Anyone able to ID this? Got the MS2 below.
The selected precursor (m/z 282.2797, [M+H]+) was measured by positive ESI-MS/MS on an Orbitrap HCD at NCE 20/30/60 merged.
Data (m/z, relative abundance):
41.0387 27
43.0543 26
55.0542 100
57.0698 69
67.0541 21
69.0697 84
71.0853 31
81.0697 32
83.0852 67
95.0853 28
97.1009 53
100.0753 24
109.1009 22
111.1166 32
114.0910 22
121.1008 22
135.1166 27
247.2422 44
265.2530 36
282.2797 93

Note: [M+H]+ assumed; M = 282.2797 - 1.0073 = 281.2724 Da.
No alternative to C18H35NO lies within 5 ppm; its error is +2.0 ppm and RDBE is 2.
With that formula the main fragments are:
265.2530 C18H33O+, loss of ammonia (H3N)
247.2422 C18H31+, loss of H5NO
111.1166 C8H15+, loss of C10H21NO
97.1009 C7H13+, loss of C11H23NO
83.0852 C6H11+, loss of C12H25NO
81.0697 C6H9+, loss of C12H27NO
69.0697 C5H9+, loss of C13H27NO
57.0698 C4H9+, loss of C14H27NO; butyl cation
55.0542 C4H7+, loss of C14H29NO
Assign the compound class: Lipids and lipid-like molecules / Fatty Acyls
What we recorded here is Oleamide, with formula C18H35NO and SMILES CCCCCCCCC=CCCCCCCCC(N)=O.
